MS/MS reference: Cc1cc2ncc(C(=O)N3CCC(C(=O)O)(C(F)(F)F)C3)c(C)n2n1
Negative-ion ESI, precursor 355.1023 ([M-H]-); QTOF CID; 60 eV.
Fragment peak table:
strong (>30%): 146.0726 [C8H8N3-] 235.0627
medium (5-30%): 96.0565 106.0413 116.0506 131.0489 145.0646 171.0676 [C9H7N4-] 172.0519 [C9H6N3O-] 199.0627 [C10H7N4O-] 221.0473 236.0703
CCS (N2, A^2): 179.2
